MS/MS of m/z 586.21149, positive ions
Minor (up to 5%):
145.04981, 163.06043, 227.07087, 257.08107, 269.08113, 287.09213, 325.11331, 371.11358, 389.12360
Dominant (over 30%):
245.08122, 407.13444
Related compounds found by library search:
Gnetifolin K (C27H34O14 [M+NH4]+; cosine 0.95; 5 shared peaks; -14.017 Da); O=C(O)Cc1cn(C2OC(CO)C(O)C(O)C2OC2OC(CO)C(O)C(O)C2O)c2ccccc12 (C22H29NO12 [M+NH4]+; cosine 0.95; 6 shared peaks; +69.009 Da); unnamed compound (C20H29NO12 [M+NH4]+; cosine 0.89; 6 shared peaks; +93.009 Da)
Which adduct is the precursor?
[M+NH4]+
Give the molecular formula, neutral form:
C26H32O14
Note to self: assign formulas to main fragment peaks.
407.13444 C20H23O9+; 287.09213 C16H15O5+; 245.08122 C14H13O4+; 145.04981 C6H9O4+
What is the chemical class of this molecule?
Phenylpropanoids and polyketides > Stilbenes > Stilbene glycosides
NP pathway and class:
Shikimates and Phenylpropanoids > Stilbenoids
Detected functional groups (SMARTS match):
phenol, alcohol, glycoside, benzene ring
What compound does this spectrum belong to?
Mulberroside A
Enter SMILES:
OCC1OC(Oc2cc(O)cc(C=Cc3ccc(OC4OC(CO)C(O)C(O)C4O)cc3O)c2)C(O)C(O)C1O
Name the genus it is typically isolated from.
Morus
Which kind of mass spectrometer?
Orbitrap ID-X
CE:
NCE 15
